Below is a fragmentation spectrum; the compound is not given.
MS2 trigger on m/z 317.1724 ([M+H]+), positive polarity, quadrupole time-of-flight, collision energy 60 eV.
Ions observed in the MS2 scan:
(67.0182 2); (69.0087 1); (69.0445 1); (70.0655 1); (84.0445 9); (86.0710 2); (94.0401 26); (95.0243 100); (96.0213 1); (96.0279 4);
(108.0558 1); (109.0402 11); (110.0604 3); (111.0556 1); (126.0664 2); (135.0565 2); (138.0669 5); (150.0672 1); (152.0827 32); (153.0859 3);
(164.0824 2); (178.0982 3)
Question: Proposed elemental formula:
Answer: C15H20N6O2
Question: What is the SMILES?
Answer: CCOc1cc(C)nc(N2CCN(C(=O)c3cc[nH]n3)CC2)n1
